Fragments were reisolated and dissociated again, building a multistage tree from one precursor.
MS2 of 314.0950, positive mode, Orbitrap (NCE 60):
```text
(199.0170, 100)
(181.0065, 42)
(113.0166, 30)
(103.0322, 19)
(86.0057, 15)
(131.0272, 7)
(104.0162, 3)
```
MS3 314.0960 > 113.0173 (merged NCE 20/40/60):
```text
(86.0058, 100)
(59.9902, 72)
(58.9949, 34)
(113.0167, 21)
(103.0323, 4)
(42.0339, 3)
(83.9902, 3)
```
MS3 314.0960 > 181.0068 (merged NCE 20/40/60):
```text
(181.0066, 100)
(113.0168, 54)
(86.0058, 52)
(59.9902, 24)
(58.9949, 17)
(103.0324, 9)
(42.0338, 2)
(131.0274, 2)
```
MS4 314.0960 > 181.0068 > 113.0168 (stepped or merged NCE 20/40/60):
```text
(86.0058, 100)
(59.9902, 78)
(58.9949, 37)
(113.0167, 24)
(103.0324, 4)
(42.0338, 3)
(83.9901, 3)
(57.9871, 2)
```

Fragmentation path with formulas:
C16H16N3O2S+ -(C12H11NO2)-> C4H5N2S+
C16H16N3O2S+ -(C9H11N)-> C7H5N2O2S+ -(C3O2)-> C4H5N2S+
{"adduct": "[M+H]+", "formula": "C16H15N3O2S", "smiles": "CC1Cc2ccccc2N1C(=O)c1cnc2n(c1=O)CCS2"}
